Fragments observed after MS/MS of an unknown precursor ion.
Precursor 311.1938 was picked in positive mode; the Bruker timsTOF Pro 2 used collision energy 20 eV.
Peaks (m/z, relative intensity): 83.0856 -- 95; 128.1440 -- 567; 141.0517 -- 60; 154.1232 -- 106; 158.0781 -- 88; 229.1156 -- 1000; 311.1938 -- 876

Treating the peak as [M+H]+ leaves a neutral of 311.1938 - 1.0073 = 310.1865 Da.
Exam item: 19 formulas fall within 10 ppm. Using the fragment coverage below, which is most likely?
C19H28ClF +0.5 ppm, 57%
C12H30N4OS2 +1.4 ppm, 90%
C17H24F2N2O +2.8 ppm, 100%
C11H26N4O6 +4.2 ppm, 87%
Alternative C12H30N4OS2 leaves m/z 158.0781 unexplained; C17H24F2N2O annotates it as C8H10F2N+.
The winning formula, C17H24F2N2O, shows a +2.8 ppm deviation and RDBE 6.
So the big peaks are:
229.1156 C11H15F2N2O+, loss of C6H10
158.0781 C8H10F2N+, loss of C9H15NO
154.1232 C9H16NO+, loss of C8H9F2N
128.1440 C8H18N+, loss of C9H7F2NO
83.0856 C6H11+, loss of C11H14F2N2O
Matched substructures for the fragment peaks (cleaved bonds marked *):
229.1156 *N(CC)C(=O)NCCc1c(F)cccc1F
158.0781 *NCCc1c(F)cccc1F
154.1232 *C(=O)N(CC)C1CCCCC1
128.1440 *N(CC)C1CCCCC1
The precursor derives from 3-cyclohexyl-1-[2-(2,6-difluorophenyl)ethyl]-3-ethylurea (C17H24F2N2O), SMILES CCN(C(=O)NCCc1c(F)cccc1F)C1CCCCC1.
